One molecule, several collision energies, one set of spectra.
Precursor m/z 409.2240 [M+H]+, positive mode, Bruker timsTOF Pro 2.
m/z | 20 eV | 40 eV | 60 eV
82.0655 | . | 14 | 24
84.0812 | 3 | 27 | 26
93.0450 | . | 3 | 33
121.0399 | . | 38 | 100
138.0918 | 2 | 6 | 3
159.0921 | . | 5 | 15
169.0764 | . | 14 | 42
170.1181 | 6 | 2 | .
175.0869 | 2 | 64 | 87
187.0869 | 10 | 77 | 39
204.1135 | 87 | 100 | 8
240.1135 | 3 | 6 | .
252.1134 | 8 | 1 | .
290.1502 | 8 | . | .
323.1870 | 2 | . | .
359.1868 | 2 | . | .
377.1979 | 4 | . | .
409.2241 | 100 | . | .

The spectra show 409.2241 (C23H29N4O3+) as the strongest signal at low energy, with 121.0399 (C6H5N2O+) taking its place at high energy.
Question: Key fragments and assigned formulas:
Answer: 204.1135 C11H14N3O+, 187.0869 C11H11N2O+, 175.0869 C10H11N2O+, 169.0764 C11H9N2+, 159.0921 C10H11N2+, 121.0399 C6H5N2O+, 93.0450 C5H5N2+, 84.0812 C5H10N+
Question: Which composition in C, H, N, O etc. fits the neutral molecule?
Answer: C23H28N4O3
Question: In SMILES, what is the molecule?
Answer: COCCC(=O)N1CCC(Nc2ncccc2C(=O)N2CCc3ccccc32)CC1
